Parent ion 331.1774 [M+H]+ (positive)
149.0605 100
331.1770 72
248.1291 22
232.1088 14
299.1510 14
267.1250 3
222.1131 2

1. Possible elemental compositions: C10H22N10OS (+0.7 ppm), C17H22N4O3 (+2.8 ppm), C15H19FN8 (-4.7 ppm), C13H26F3N2O2P (+5.2 ppm), C13H28ClFN2O4 (-6.2 ppm); 37 CHNOPSFCl formulas within 10 ppm
2. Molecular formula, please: C17H22N4O3
3. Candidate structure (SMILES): COCc1cccc(C(=O)N2CC(OC)CC2c2nncn2C)c1
4. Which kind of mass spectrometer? Bruker timsTOF Pro 2
5. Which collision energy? 20 eV
6. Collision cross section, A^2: 181.6
